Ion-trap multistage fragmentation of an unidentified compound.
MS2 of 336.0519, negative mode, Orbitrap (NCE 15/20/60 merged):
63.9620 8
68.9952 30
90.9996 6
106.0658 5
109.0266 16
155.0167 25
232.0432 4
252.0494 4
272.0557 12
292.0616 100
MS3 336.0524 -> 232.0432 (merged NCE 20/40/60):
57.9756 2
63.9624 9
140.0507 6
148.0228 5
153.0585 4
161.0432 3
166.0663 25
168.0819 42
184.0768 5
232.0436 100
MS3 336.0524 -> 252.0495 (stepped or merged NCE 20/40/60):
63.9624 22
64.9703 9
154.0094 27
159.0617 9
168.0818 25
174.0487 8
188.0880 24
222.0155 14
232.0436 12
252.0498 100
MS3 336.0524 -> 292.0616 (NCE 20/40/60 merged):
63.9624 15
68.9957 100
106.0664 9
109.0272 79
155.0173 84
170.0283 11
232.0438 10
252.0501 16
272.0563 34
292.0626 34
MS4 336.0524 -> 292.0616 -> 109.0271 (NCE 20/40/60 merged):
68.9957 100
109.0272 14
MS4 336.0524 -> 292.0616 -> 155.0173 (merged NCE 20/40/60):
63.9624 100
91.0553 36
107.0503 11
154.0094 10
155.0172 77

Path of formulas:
C13H13F3NO4S- -(CO2)-> C12H13F3NO2S- -(C8H9NO2S)-> C4H4F3-
C13H13F3NO4S- -(CO2)-> C12H13F3NO2S- -(C5H6F3N)-> C7H7O2S-
1. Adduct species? [M-H]-
2. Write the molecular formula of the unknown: C13H14F3NO4S
3. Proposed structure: Cc1cccc(S(=O)(=O)N2CCC(C(=O)O)(C(F)(F)F)C2)c1
